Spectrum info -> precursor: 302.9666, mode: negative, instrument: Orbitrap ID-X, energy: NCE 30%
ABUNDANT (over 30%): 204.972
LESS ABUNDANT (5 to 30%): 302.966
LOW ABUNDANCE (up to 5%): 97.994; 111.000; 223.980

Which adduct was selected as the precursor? [M-H]-
Q: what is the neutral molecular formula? C10H9ClN2O3S2
Fragmentation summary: 97.994 C3H2N2S-
Which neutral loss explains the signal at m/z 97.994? C7H6ClO3S
What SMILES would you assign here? COc1cc(S(=O)(=O)Nc2nccs2)ccc1Cl
